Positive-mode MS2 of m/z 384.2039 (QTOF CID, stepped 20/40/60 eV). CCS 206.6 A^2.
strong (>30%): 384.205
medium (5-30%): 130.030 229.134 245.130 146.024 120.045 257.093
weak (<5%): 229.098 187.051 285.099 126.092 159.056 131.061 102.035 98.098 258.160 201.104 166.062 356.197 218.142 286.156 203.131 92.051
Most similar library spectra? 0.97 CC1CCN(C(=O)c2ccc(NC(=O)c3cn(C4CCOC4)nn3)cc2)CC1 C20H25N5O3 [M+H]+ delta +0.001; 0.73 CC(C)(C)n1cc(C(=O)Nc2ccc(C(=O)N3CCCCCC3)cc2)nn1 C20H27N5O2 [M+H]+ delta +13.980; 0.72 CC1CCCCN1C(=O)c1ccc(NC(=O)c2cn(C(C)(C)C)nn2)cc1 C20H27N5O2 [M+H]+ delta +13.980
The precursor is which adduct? [M+H]+
Which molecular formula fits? C20H25N5O3
Substructures: amide, benzene ring
Structure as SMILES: N(C(=O)c1cn(C2CCOC2)nn1)c1ccc(C(=O)N2CCCCCC2)cc1
